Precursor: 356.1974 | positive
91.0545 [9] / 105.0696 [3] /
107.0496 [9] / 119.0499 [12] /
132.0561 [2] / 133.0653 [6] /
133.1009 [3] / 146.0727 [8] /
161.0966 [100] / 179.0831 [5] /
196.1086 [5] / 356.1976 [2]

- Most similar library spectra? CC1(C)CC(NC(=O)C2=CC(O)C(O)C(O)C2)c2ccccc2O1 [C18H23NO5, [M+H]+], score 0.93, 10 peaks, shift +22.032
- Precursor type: [M+H]+
- Enter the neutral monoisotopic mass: 355.1896
- Give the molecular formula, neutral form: C20H25N3O3
- PRECURSOR_FORMULA: C20H26N3O3+
- What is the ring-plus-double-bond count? 10
- 2D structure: CC1(C)CC(NC(=O)c2c[nH]nc2C2CCOCC2)c2ccccc2O1
- Instrument: Bruker timsTOF Pro 2
- CE: stepped 20/40/60 eV
- Collision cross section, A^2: 190.3
